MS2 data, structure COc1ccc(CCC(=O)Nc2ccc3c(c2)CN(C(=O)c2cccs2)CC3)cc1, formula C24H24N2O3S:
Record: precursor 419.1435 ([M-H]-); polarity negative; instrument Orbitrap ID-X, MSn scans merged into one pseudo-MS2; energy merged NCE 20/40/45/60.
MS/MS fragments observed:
41.998 10
56.980 6
82.996 11
91.055 2
93.035 9
117.035 2
118.066 22
119.050 97
145.077 3
173.072 4
221.097 3
257.075 93
280.134 9
297.070 2
360.106 8
419.144 100
